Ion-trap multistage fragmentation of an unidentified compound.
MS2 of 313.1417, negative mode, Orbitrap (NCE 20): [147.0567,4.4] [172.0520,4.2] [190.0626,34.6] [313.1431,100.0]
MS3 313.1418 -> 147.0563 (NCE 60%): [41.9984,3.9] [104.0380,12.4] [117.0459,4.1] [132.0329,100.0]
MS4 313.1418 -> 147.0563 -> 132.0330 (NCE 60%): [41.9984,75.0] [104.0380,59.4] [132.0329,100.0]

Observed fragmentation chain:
C15H17N6O2- -(C7H10N4O)-> C8H7N2O- -(CH3)-> C7H4N2O-
Adduct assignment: [M-H]-. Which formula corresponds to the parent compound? C15H18N6O2. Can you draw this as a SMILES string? c1(C(=O)NCc2nc(C(C)C)n[nH]2)ccc2[nH]c(=O)n(C)c2c1.
